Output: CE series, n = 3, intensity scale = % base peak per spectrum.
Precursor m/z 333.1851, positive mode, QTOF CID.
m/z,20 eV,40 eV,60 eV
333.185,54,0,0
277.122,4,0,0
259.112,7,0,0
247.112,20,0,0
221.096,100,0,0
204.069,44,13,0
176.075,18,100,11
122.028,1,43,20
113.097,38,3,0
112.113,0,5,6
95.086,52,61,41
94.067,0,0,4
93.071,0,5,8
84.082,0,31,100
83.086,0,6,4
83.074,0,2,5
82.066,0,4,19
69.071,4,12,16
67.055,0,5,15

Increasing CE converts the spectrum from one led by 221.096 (C8H17N2O3S+) to one led by 84.082 (C5H10N+).
Adduct	[M+H]+
Fragments	247.112 C10H19N2O3S+; 221.096 C8H17N2O3S+; 204.069 C8H14NO3S+; 176.075 C7H14NO2S+; 122.028 C3H8NO2S+; 113.097 C7H13O+; 95.086 C7H11+; 84.082 C5H10N+
Formula	C15H28N2O4S
Name	N-(2,2-dimethyloxan-4-yl)-1-(ethanesulfonyl)piperidine-4-carboxamide
Smiles	CC1(C)CC(NC(=O)C2CCN(S(=O)(=O)CC)CC2)CCO1
